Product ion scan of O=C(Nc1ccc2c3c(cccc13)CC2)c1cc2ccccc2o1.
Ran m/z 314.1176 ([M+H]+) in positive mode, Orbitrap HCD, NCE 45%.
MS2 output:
| m/z | rel. int. | ion |
|---|---|---|
| 91.054 | 4 | C7H7+ |
| 119.049 | 5 | C8H7O+ |
| 145.028 | 100 | C9H5O2+ |
| 168.081 | 51 | C12H10N+ |
| 171.080 | 12 |  |
| 243.117 | 7 |  |
| 296.107 | 6 | C21H14NO+ |
| 314.118 | 3 | C21H16NO2+ |
